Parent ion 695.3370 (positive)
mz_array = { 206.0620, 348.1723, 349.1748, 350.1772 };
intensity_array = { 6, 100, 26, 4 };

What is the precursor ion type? [2M+H]+
Based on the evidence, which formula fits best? C18H22FN3O3
Which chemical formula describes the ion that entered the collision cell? C36H45F2N6O6+
Formula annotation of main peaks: 348.1723 C18H23FN3O3+
Instrument: Bruker timsTOF Pro 2
CE: 40 eV
CCS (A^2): 262.3
